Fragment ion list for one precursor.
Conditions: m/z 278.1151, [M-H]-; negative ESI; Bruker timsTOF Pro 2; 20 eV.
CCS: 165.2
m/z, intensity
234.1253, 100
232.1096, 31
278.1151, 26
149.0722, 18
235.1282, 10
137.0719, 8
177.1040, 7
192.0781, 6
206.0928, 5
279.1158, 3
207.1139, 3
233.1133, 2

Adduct [M-H]- -> M = 278.1151 + 1.0073 = 279.1224 Da
10 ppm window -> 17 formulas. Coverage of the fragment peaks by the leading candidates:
C13H17N3O4 +1.7 ppm, 85%
C11H19F2N3OS +2.5 ppm, 14%
C8H18ClN7O2 +4.8 ppm, 8%
C11H14FN7O -7.2 ppm, 19%
With C13H17N3O4, the peak at m/z 234.1253 becomes C12H16N3O2-; with C11H14FN7O it stays unassigned.
Best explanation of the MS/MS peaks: C13H17N3O4 (+1.7 ppm, RDBE 7).
Key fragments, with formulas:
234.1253 C12H16N3O2-, loss of carbon dioxide (CO2)
232.1096 C12H14N3O2-, loss of formic acid (or H2O + CO) (CH2O2)
206.0928 C10H12N3O2-, loss of C3H4O2
192.0781 C9H10N3O2-, loss of C4H6O2
149.0722 C8H9N2O-, loss of C5H7NO3
137.0719 C7H9N2O-, loss of C6H7NO3
Possible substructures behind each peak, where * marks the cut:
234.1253 *C1CCCN1C(=O)c1ccc(=O)n(CCC)n1
232.1096 *C1CCCN1C(=O)c1ccc(=O)n(CCC)n1
137.0719 *c1ccc(=O)n(CCC)n1
The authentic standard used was 1-(6-oxo-1-propyl-1,6-dihydropyridazine-3-carbonyl)pyrrolidine-2-carboxylic acid, C13H17N3O4, SMILES CCCn1nc(C(=O)N2CCCC2C(=O)O)ccc1=O.
